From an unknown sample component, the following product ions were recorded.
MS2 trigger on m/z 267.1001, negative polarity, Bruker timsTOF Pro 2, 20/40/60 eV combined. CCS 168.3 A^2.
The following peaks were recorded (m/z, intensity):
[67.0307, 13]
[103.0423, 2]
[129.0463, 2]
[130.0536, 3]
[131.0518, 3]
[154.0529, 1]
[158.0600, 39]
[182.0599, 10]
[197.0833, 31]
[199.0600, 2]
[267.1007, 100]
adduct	[M-H]-
neutral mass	268.1073
precursor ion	C13H11N6O-
fragments	67.0307 C3H3N2-
formula	C13H12N6O
rdbe	11
groups	amide; benzene ring; pyrazole
smiles	Cn1cnc(-c2ccc(NC(=O)c3cc[nH]n3)cc2)n1
